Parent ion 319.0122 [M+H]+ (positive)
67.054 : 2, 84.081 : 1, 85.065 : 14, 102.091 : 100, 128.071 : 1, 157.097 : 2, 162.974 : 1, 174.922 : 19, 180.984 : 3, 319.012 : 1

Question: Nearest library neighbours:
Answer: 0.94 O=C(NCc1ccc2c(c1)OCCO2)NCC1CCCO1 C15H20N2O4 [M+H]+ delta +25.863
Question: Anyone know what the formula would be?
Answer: C11H15BrN2O2S
Question: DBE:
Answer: 5
Question: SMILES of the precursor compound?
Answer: O=C(NCc1ccc(Br)s1)NCC1CCCO1
Question: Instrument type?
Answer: Orbitrap ID-X
Question: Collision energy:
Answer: NCE 20%
